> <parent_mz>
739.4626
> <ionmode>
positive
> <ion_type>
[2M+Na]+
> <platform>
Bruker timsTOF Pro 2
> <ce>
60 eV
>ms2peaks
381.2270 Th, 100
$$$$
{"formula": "C20H30N4O2", "fragments": "381.2270 C20H30N4NaO2+"}
